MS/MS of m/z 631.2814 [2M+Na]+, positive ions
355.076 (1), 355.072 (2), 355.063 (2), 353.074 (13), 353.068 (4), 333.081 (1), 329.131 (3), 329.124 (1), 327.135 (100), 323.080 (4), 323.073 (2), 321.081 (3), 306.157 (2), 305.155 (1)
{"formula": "C13H24N2O4S", "precursor_ion": "C26H48N4NaO8S2+", "rdbe": "3", "instrument": "Bruker timsTOF Pro 2", "collision_energy": "20 eV", "ccs": "240.7"}
